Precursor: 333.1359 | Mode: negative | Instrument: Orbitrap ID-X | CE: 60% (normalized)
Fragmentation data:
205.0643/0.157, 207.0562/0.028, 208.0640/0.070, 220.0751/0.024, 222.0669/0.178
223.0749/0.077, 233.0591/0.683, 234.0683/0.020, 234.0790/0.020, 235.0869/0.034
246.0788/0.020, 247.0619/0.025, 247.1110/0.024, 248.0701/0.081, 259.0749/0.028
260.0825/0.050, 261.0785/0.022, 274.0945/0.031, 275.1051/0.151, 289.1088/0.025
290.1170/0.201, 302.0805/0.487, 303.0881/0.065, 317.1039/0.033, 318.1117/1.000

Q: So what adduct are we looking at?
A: [M-H]-
Q: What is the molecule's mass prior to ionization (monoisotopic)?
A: 334.1430
Q: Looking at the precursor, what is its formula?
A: C19H17N4O2-
Q: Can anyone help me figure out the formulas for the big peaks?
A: 318.1117 C18H14N4O2-, 317.1039 C18H13N4O2-, 303.0881 C17H11N4O2-, 302.0805 C17H10N4O2-, 260.0825 C16H10N3O-, 235.0869 C15H11N2O-, 208.0640 C13H8N2O-, 205.0643 C13H7N3-
Q: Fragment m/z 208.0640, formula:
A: C13H8N2O-
Q: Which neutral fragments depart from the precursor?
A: CH3 (a methyl radical) to 318.1117
Q: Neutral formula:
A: C19H18N4O2
Q: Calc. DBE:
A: 13
Q: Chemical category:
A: Phenylbenzimidazoles
Q: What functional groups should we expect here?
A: lactam, methoxy, benzene ring, imidazole
Q: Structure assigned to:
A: pimobendan
Q: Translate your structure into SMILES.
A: COc1ccc(-c2nc3ccc(C4=NNC(=O)CC4C)cc3[nH]2)cc1
